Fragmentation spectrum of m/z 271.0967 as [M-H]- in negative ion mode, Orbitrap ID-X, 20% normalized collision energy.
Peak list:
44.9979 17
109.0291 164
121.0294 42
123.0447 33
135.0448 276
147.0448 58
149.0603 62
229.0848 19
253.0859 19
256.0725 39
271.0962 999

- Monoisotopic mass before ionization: 272.1049
- Deduce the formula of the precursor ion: C16H15O4-
- Peak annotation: 256.0725 C15H12O4-, 149.0603 C9H9O2-, 147.0448 C9H7O2-, 135.0448 C8H7O2-, 123.0447 C7H7O2-, 121.0294 C7H5O2-, 109.0291 C6H5O2-
- Note: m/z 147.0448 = C9H7O2-
- Characteristic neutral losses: CH3 (a methyl radical) to 256.0725
- Proposed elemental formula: C16H16O4
- Sum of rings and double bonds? 9
- Based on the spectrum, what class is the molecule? Isoflavonoids / O-methylated isoflavonoids
- Natural-product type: Shikimates and Phenylpropanoids / Isoflavonoids / Isoflavanones
- Notes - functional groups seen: phenol, methoxy, benzene ring
- Structure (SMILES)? COc1ccc(C2COc3cc(O)ccc3C2)c(O)c1
- Compound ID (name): (-)-Vestitol
